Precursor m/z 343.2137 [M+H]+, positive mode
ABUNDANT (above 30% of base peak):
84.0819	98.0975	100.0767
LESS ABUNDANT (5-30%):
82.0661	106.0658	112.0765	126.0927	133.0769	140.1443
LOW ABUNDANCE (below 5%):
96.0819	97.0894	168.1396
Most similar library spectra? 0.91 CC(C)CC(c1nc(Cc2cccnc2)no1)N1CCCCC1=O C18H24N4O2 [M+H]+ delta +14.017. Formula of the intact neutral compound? C19H26N4O2. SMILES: Cc1cc(C)nc(-c2noc(C(CC(C)C)N3CCCCC3=O)n2)c1. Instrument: Bruker timsTOF Pro 2. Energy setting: 60 eV. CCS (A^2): 191.0.
